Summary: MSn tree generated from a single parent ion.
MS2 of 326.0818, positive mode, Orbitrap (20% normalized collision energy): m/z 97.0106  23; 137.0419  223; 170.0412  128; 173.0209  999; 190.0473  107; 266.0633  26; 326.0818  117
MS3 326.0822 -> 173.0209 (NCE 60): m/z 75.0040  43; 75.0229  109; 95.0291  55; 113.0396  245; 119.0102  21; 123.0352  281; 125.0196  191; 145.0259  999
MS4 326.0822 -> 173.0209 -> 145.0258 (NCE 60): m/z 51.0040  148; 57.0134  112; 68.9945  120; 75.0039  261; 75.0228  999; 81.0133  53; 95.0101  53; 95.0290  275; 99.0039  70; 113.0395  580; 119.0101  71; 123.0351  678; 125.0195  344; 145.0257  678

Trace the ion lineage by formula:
C16H15F3NOS+ -(C8H11NS)-> C8H4F3O+ -(CO)-> C7H4F3+
So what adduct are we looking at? [M+H]+
From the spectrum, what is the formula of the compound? C16H14F3NOS
Structure, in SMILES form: O=C(NCC1(c2cccs2)CC1)c1ccccc1C(F)(F)F
